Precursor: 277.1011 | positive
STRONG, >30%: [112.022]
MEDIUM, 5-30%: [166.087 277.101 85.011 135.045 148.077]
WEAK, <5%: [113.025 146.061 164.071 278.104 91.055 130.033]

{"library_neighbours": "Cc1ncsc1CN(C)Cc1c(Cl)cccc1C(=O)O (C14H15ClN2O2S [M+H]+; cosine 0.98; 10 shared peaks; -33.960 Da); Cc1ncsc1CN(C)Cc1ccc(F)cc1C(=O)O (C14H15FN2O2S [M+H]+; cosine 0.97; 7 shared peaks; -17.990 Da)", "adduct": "[M+H]+", "candidate_formulas": "C10H19ClF2O4 (-0.6 ppm), C6H18ClFN6OS (+1.0 ppm), C14H16N2O2S (+2.1 ppm), C12H18FO4P (+4.2 ppm); 35 CHNOPSFCl formulas within 10 ppm", "formula": "C14H16N2O2S", "fragments": "166.087 C9H12NO2+; 135.045 C8H7O2+; 112.022 C5H6NS+", "rdbe": "8", "groups": "carboxylic acid, tertiary amine, benzene ring, thiazole", "smiles": "s1cnc(C)c1CN(C)Cc1ccccc1C(=O)O", "instrument": "Bruker timsTOF Pro 2", "collision_energy": "20/40/60 eV combined", "ccs": "158.8"}
